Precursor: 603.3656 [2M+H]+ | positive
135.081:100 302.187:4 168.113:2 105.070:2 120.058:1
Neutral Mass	301.1790
Formula	C17H23N3O2
Smiles	COc1cc(CNc2nnc(CC3CCCC3)o2)ccc1C
Instrument	Bruker timsTOF Pro 2
Collision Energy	60 eV
Ccs	255.7
